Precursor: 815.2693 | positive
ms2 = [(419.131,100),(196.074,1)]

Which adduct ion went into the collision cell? [2M+Na]+
Molecular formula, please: C21H18F2N4O2
Instrument: Bruker timsTOF Pro 2
CE: 20/40/60 eV combined
CCS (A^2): 281.0
